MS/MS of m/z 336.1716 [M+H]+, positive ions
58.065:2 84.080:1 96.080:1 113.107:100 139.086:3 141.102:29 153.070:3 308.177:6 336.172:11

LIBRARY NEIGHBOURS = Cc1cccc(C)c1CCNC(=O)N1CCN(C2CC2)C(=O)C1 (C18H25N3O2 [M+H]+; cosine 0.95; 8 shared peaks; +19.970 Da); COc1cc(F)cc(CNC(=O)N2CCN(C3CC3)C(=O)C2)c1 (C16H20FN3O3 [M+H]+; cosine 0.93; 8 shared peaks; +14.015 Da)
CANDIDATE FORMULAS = C17H22FN3O3 (-0.6 ppm), C12H23ClFN7O (+2.0 ppm), C10H22FN9OS (-2.6 ppm), C12H26ClN7S (-4.7 ppm); 21 CHNOPSFCl formulas within 5 ppm
FORMULA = C17H22FN3O3
SMILES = COc1ccc(CCNC(=O)N2CCN(C3CC3)C(=O)C2)cc1F
INSTRUMENT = Orbitrap ID-X
COLLISION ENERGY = NCE 15
